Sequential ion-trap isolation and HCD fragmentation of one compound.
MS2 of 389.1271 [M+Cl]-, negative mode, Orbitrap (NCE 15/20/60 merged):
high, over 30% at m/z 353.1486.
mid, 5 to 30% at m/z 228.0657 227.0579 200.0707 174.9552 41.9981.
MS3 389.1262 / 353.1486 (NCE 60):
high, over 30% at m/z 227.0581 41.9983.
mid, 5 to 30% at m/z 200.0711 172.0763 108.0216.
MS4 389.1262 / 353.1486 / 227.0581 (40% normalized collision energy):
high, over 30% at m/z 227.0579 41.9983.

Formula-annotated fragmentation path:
C20H22ClN2O4-, minus ClH gives C20H21N2O4-, minus C7H12NO gives C13H9NO3-
1. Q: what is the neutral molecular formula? C20H22N2O4
2. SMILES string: NC(=O)c1cccc(-c2cc(OC(=O)NC3CCCCC3)ccc2O)c1
